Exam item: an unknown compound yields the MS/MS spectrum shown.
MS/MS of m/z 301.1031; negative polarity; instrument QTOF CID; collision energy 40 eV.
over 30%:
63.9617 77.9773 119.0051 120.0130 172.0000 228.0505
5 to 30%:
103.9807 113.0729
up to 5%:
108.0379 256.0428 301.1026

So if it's [M-H]-, the molecule itself is 301.1031 + 1.0073 = 302.1104 Da.
50 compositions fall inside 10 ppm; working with C13H19FN2O3S (+1.1 ppm; RDBE 5).
Going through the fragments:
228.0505 C10H11FNO2S-, loss of C3H7NO
120.0130 C3H6NO2S-, loss of C10H12FNO
119.0051 C3H5NO2S-, loss of C10H13FNO
77.9773 CH2O2S-, loss of C12H16FN2O
63.9617 O2S-, loss of C13H18FN2O
Substructure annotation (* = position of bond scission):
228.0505 *C(C)(C)NS(=O)(=O)Cc1ccc(F)cc1
120.0130 *C(C)(C)NS(*)(=O)=O
119.0051 *C(C)(C)NS(*)(=O)=O
77.9773 *CS(*)(=O)=O
The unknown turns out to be 2-[(4-fluorophenyl)methanesulfonamido]-N,N,2-trimethylpropanamide; its formula is C13H19FN2O3S and its SMILES is CN(C)C(=O)C(C)(C)NS(=O)(=O)Cc1ccc(F)cc1.
Alternative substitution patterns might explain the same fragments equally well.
